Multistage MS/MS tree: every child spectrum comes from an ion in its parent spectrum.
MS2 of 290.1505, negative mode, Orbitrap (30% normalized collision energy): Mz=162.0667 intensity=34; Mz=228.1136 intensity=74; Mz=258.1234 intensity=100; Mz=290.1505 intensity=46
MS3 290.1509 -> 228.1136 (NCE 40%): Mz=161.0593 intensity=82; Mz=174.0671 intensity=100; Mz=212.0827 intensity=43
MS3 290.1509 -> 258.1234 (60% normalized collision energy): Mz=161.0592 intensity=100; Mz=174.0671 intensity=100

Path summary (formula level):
C15H20N3O3- -(C2H6O2)-> C13H14N3O-
C15H20N3O3- -(CH4O)-> C14H16N3O2-
Q: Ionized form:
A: [M-H]-
Q: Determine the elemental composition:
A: C15H21N3O3
Q: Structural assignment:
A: COC1(CNc2cc(C)nc3onc(C)c23)CCOCC1
